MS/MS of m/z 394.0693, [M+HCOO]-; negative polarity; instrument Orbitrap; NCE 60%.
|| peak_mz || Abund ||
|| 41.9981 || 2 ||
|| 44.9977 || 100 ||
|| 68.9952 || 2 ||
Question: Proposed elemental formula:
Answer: C13H14F3N3O3S
Question: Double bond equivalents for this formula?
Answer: 7
Question: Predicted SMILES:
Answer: NC(=O)NC1CCN(C(=O)c2ccccc2[S+]([O-])C(F)(F)F)C1
